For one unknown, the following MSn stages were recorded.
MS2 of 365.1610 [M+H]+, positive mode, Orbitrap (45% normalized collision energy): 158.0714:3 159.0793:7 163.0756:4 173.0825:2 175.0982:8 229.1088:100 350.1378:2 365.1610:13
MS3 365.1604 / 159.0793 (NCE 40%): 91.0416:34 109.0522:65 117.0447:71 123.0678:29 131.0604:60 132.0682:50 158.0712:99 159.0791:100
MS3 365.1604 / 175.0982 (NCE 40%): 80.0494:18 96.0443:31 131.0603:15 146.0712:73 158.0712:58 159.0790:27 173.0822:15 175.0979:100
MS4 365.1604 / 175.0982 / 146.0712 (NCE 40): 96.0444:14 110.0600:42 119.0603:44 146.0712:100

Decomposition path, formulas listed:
C20H21N4O3+, minus C11H12NO3 gives C9H9N3+
C20H21N4O3+, minus C11H10O3 gives C9H11N4+, minus CH3N gives C8H8N3+
{"formula": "C20H20N4O3", "smiles": "COc1ccc2c(c1)CC(C(=O)NCc1ccnc(-n3ccnc3)c1)CO2"}
